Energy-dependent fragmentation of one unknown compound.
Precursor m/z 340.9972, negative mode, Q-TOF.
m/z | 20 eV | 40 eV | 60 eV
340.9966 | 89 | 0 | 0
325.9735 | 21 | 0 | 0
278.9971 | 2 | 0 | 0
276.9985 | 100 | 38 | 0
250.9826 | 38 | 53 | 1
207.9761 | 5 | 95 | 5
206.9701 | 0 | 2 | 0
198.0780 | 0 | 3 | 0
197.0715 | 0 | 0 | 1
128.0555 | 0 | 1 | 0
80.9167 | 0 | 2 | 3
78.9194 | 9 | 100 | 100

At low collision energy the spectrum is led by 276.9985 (C12H10BrN2O-); at high energy, 78.9194 (Br-) takes over.
Adduct	[M-H]-
Fragments	325.9735 C12H11BrN2O2S-, 276.9985 C12H10BrN2O-, 250.9826 C10H8BrN2O-, 207.9761 C9H7BrN-, 78.9194 Br-
Formula	C13H15BrN2O2S
Smiles	Cc1ccc(Br)c2[nH]c(C(=O)NCCS(C)=O)cc12
